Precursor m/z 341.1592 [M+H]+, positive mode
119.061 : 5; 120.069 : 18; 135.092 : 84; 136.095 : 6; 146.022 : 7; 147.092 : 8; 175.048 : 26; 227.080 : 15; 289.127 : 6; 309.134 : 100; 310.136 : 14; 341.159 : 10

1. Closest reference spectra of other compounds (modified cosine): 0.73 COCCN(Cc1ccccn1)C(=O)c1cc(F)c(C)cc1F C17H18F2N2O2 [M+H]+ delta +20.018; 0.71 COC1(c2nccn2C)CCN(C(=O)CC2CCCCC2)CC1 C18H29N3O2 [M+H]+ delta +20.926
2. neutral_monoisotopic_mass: 340.1511
3. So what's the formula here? C16H19F3N4O
4. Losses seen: CH4O (methanol) to 309.134
5. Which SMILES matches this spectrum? COC1(c2nccn2C)CCN(c2ccc(C(F)(F)F)cn2)CC1
6. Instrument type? Bruker timsTOF Pro 2
7. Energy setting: 20/40/60 eV combined
8. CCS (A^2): 172.0
